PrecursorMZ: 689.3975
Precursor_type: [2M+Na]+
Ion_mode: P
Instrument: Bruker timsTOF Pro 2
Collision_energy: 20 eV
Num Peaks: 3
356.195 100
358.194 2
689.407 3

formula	C18H27N3O3
rdbe	7
